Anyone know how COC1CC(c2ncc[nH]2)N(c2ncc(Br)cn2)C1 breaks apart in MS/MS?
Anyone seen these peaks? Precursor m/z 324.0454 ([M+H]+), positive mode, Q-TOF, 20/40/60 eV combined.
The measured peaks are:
tall, over 30%: 223.9825 324.0455 197.9671 256.0087 229.9933 119.0578 | medium, 5 to 30%: 196.9717 156.9405 118.0531 | short, up to 5%: 145.0642 199.9825 185.9670
CCS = 163.4
